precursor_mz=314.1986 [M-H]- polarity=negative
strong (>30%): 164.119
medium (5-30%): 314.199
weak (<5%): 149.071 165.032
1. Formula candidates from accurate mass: C17H25N5O (-0.1 ppm), C11H27F2N5O3 (-7.4 ppm), C9H26FN7O4 (+9.0 ppm); 11 CHNOPSFCl formulas within 10 ppm
2. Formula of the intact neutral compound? C17H25N5O
3. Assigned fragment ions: 164.119 C9H14N3-, 149.071 C8H9N2O-
4. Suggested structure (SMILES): Cc1cc(C2CCCN(C(=O)CCCn3ccnc3C)C2)n[nH]1
5. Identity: 4-(2-methyl-1H-imidazol-1-yl)-1-[3-(5-methyl-1H-pyrazol-3-yl)piperidin-1-yl]butan-1-one
6. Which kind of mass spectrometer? Bruker timsTOF Pro 2
7. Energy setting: 20 eV
8. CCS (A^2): 176.0
